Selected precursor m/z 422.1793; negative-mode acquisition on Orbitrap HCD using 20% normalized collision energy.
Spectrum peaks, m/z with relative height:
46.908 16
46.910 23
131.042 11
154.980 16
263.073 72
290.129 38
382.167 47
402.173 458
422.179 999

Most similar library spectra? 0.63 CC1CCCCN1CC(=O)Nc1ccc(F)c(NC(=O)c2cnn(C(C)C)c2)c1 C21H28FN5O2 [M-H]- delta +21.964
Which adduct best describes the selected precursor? [M-H]-
Neutral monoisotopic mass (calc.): 423.1882
Which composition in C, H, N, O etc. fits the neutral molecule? C20H24F3N5O2
Write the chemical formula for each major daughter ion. 402.173 C20H22F2N5O2-; 382.167 C20H21FN5O2-
Which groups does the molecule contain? amide; tertiary amine; benzene ring; piperidine; pyrazole; aryl fluoride
Which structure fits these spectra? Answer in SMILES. CC1CCCCN1CC(=O)Nc1ccc(F)c(NC(=O)c2cnn(C)c2C(F)F)c1
